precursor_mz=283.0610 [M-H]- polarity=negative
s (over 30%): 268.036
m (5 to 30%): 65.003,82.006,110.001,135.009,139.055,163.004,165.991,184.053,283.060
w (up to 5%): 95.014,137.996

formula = C16H12O5
class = O-methylated flavonoids
np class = Shikimates and Phenylpropanoids; Flavonoids; Flavones
smiles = COc1c(O)cc(O)c2c(=O)cc(-c3ccccc3)oc12
name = Wogonin
instrument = Orbitrap ID-X, MSn scans merged into one pseudo-MS2
collision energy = merged NCE 20/30/40/60
